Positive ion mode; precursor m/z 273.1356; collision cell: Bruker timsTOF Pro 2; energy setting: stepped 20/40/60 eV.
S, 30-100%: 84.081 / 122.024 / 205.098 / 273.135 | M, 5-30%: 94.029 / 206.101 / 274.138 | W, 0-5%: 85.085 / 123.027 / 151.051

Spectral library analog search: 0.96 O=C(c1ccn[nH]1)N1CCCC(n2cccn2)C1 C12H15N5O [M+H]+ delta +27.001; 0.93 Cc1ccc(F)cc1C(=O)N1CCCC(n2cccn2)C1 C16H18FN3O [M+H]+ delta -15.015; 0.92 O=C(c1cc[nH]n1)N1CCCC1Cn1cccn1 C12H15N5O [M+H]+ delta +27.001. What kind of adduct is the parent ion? [M+H]+. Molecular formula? C14H16N4O2. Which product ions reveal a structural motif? 84.081 = tetrahydropyridinium (piperidine type). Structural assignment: O=C(c1ccc(O)nc1)N1CCCC(n2ccnc2)C1. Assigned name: 5-[3-(1H-imidazol-1-yl)piperidine-1-carbonyl]pyridin-2-ol.
